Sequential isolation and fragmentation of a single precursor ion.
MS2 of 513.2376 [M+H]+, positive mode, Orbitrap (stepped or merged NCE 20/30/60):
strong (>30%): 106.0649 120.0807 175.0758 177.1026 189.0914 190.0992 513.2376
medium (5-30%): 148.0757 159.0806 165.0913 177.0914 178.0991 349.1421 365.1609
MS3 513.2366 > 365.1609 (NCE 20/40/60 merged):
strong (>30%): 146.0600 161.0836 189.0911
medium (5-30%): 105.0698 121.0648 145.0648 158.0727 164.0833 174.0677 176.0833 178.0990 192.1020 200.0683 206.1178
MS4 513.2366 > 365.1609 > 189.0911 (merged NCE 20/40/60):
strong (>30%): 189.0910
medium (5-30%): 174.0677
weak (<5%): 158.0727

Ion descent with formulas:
C29H32F3N2O3+ -(C9H10NO)-> C20H22F3NO2+ -(C8H9F3N)-> C12H13O2+
formula	C29H31F3N2O3
smiles	CNC(=O)C(c1ccccc1)N1CCc2cc(OC)c(OC)cc2C1CCc1ccc(C(F)(F)F)cc1
name	Almorexant
